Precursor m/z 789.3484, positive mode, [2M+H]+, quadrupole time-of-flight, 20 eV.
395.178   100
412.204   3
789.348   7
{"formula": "C20H24F2N2O4"}
